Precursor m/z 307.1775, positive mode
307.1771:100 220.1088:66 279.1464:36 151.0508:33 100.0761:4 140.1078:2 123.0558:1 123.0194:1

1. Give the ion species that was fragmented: [M+H]+
2. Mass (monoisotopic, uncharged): 306.1692
3. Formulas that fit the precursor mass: C15H22N4O3 (+3.4 ppm), C10H23ClN8O (+6.2 ppm), C12H26N4O3S (-7.6 ppm), C14H26O7 (+7.7 ppm), C15H25ClF2N2 (+9.1 ppm); 17 CHNOPSFCl formulas within 10 ppm
4. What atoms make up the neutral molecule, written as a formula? C15H22N4O3
5. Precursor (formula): C15H23N4O3+
6. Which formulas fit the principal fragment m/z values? 279.1464 C13H19N4O3+, 220.1088 C11H14N3O2+, 151.0508 C7H7N2O2+
7. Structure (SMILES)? N1(C(=O)c2cnc(OCC)cn2)CCC(N2CCOCC2)C1
8. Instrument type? Bruker timsTOF Pro 2
9. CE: 20 eV
